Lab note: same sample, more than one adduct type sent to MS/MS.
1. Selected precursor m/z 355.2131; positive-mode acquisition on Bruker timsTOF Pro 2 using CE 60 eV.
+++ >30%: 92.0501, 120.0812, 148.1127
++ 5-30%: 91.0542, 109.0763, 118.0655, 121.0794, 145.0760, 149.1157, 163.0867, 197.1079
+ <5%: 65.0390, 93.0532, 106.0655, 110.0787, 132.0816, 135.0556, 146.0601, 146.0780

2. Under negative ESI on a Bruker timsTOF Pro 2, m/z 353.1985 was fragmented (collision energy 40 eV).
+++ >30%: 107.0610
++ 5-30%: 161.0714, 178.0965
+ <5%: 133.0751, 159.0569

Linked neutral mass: 354.2058 from 355.2131 as [M+H]+; 354.2058 from 353.1985 as [M-H]-
Question: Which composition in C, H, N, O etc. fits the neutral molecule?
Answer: C20H26N4O2
Question: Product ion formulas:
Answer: from the [M+H]+ precursor, 148.1127 C10H14N+, 120.0812 C8H10N+, 109.0763 C6H9N2+, 92.0501 C6H6N+, 91.0542 C7H7+
Question: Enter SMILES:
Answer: CCN(C)C(C(=O)NCCC(=O)Nc1cccc(C)n1)c1ccccc1
